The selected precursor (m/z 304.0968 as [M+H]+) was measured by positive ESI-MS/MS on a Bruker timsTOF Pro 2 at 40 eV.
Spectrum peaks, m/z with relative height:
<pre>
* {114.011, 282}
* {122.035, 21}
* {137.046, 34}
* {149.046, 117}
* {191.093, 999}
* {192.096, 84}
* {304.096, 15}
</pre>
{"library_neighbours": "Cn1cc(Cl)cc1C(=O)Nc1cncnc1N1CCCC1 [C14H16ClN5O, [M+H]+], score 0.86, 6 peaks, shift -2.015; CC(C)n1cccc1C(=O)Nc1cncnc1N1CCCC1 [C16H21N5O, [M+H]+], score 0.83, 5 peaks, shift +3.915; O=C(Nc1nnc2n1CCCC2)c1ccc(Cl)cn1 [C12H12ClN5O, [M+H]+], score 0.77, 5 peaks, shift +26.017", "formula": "C14H14ClN5O", "groups": "amide; pyridine; pyrrolidine; pyrimidine; aryl chloride", "smiles": "O=C(Nc1cncnc1N1CCCC1)c1cc(Cl)ccn1"}
